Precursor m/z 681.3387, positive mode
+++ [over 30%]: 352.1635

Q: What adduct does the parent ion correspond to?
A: [2M+Na]+
Q: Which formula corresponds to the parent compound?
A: C18H23N3O3
Q: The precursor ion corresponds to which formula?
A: C36H46N6NaO6+
Q: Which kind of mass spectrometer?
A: Bruker timsTOF Pro 2
Q: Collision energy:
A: stepped 20/40/60 eV
Q: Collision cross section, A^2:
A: 247.3
